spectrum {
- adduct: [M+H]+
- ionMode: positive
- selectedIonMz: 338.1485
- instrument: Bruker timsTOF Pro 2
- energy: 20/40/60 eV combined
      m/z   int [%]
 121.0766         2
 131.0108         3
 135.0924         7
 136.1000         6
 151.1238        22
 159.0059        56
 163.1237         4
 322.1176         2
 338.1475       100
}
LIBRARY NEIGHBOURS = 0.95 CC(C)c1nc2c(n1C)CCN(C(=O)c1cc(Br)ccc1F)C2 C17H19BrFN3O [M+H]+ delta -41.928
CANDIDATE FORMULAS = C13H24ClN3O5 (+2.3 ppm), C17H18F3N3O (+3.0 ppm), C14H19N5O5 (+7.7 ppm), C11H23ClF3N3O3 (+9.5 ppm); 48 CHNOPSFCl formulas within 10 ppm
FORMULA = C17H18F3N3O
SMILES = CC(C)c1nc2c(n1C)CCN(C(=O)c1c(F)cc(F)cc1F)C2
